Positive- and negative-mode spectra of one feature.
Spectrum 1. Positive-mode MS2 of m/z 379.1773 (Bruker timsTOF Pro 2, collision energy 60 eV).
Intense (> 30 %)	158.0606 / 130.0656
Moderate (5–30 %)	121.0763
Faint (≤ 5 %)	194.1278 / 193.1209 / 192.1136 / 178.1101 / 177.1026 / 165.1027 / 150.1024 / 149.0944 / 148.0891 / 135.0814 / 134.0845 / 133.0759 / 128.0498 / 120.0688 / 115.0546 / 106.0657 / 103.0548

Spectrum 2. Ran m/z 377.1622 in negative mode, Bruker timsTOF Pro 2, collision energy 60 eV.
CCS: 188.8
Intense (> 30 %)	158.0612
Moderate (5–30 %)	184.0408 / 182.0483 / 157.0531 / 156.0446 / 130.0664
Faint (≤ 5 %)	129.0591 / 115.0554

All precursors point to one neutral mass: 378.1700 from 379.1773 as [M+H]+, 378.1695 from 377.1622 as [M-H]-.
Question: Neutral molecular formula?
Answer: C21H22N4O3
Question: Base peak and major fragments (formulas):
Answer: from the [M-H]- precursor, 184.0408 C11H6NO2-; 182.0483 C11H6N2O-; 158.0612 C10H8NO-; 156.0446 C10H6NO-; 130.0664 C9H8N-
Question: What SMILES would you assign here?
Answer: c1cccc2[nH]c(=O)c(CC(=O)NCc3ccnc(N4CCOCC4)c3)cc12
Question: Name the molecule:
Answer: N-{[2-(morpholin-4-yl)pyridin-4-yl]methyl}-2-(2-oxo-1,2-dihydroquinolin-3-yl)acetamide
